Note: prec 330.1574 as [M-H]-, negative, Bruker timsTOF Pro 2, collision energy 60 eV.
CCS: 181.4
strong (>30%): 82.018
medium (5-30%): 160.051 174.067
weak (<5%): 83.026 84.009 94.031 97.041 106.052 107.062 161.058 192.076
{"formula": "C16H21N5O3", "smiles": "CCn1cc(C(=O)NC2COCC2Oc2cn[nH]c2)c(C2CC2)n1"}
